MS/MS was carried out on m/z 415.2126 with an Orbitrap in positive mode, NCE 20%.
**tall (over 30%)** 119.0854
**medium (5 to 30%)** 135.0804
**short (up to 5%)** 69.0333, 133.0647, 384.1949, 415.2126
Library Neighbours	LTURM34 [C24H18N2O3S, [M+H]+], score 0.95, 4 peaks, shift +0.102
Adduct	[M+H-H2O]+
Formula	C24H32O7
